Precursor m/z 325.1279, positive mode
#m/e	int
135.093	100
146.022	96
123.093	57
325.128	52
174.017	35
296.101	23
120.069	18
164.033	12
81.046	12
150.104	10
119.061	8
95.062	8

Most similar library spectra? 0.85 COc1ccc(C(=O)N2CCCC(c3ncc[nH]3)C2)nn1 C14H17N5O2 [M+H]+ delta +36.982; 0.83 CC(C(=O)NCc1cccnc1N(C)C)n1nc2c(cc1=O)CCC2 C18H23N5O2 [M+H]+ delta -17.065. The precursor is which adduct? [M+H]+. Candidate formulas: C17H19ClF2N2 (+0.4 ppm), C15H15F3N4O (+2.6 ppm), C9H18ClFN8O2 (-5.9 ppm); 53 CHNOPSFCl formulas within 10 ppm. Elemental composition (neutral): C15H15F3N4O. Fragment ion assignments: 296.101 C14H13F3N3O+; 174.017 C7H3F3NO+; 146.022 C6H3F3N+. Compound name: 2-[3-(1H-imidazol-2-yl)piperidine-1-carbonyl]-5-(trifluoromethyl)pyridine. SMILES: O=C(c1ccc(C(F)(F)F)cn1)N1CCCC(c2ncc[nH]2)C1. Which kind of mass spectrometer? Bruker timsTOF Pro 2. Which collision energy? 40 eV. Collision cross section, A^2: 171.8.
